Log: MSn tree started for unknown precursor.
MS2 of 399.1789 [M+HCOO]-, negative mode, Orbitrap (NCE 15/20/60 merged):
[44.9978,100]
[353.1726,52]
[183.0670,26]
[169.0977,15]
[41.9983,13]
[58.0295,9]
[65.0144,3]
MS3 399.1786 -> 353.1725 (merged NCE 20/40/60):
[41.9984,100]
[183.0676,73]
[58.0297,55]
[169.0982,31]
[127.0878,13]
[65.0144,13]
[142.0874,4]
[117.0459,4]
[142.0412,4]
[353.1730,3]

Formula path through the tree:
C19H23N6O4- -(CH2O2)-> C18H21N6O2-
FORMULA: C18H22N6O2
SMILES: CC(=O)NC(CC(C)C)c1nc(Cc2nncn2-c2ccccc2)no1
